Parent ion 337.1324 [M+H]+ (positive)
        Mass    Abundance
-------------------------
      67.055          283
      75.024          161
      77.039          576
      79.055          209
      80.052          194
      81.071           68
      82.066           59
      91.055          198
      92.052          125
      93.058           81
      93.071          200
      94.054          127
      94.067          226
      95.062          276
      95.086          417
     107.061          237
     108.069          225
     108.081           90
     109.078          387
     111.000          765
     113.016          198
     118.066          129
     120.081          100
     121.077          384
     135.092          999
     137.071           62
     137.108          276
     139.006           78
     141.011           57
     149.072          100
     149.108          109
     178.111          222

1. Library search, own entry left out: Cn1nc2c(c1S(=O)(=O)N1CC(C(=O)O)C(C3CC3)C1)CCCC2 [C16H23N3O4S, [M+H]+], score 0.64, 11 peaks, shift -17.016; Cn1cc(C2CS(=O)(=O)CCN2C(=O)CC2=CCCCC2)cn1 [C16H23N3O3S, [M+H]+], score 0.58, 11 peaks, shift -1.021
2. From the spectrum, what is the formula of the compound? C17H21ClN2O3
3. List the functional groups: methoxy; benzene ring; aryl chloride
4. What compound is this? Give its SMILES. COCCC1(c2noc(COc3ccccc3Cl)n2)CCCC1
5. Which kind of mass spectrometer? Bruker timsTOF Pro 2
6. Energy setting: 60 eV
7. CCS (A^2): 174.9
